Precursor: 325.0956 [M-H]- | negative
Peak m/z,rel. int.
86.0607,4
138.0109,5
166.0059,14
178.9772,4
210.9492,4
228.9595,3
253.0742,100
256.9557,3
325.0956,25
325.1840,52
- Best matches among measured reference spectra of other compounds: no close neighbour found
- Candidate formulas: C11H17F3N4O2S (+1.4 ppm), C15H19ClN2O4 (-1.4 ppm), C13H23FO4S2 (+2.1 ppm), C14H22ClF2O2P (+4.5 ppm); 33 CHNOPSFCl formulas within 5 ppm
- State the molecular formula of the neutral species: C15H19ClN2O4
- Precursor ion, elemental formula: C15H18ClN2O4-
- Predicted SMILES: O=C(O)CCN(Cc1ccc(Cl)cc1)C(=O)N1CCOCC1
- MS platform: Orbitrap ID-X
- CE: NCE 20
